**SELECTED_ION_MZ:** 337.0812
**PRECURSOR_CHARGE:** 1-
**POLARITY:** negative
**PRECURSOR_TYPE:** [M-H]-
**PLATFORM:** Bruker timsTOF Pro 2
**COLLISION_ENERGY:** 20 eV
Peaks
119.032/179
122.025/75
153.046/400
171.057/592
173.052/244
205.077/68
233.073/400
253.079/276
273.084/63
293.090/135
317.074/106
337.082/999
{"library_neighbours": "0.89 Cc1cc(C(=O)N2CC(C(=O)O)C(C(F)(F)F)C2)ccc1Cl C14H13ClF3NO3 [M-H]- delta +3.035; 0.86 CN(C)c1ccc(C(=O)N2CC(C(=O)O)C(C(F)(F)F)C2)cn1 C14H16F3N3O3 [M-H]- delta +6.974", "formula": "C16H13F3N2O3", "fragments": "253.079 C15H10FN2O-, 171.057 C10H7N2O-, 153.046 C10H5N2-", "groups": "carboxylic acid, amide, benzene ring, pyridine, pyrrolidine, trifluoromethyl", "smiles": "O=C(O)C1CN(C(=O)c2ccc3ccccc3n2)CC1C(F)(F)F"}
